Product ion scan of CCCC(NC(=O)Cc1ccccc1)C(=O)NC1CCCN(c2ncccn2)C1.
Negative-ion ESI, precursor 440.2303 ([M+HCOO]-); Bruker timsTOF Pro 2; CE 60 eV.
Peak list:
# mz  relative abundance  Ion
94.040  73  C4H4N3-
98.060  5  C5H8NO-
115.087  88  C5H11N2O-
117.035  6  C8H5O-
160.088  8  C9H10N3-
177.114  37  C9H13N4-
181.135  10  C10H17N2O-
276.183  100  C14H22N5O-
